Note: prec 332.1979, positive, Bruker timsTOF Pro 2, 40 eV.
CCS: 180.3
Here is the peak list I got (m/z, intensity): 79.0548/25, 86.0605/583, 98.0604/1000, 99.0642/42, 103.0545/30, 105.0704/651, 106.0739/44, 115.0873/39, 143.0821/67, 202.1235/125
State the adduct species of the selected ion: [M+H]+
MolecularFormula: C18H25N3O3
Structural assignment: Cc1ccc(CN(C(=O)CN2CCOCC2C(N)=O)C2CC2)cc1
